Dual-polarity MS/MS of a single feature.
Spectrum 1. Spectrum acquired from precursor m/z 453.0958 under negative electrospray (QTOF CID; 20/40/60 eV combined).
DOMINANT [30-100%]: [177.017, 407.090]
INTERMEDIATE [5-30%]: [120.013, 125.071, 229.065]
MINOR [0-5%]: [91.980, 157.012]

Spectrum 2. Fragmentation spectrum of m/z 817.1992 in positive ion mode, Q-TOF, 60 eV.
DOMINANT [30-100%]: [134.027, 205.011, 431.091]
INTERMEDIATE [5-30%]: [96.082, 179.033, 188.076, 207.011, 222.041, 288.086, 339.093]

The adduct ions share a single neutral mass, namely 408.0976 from 453.0958 as [M+HCOO]-, 408.0960 from 817.1992 as [2M+H]+.
1. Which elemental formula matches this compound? C19H21FN2O3S2
2. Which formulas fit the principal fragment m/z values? from the [2M+H]+ precursor, 288.086 C16H15FNOS+; 134.027 C4H8NO2S+; 96.082 C6H10N+
3. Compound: N-[1-cyclopropyl-2-(1,1-dioxo-1lambda6,2-thiazolidin-2-yl)ethyl]-5-(2-fluorophenyl)thiophene-2-carboxamide
4. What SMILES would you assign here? O=C(NC(CN1CCCS1(=O)=O)C1CC1)c1ccc(-c2ccccc2F)s1
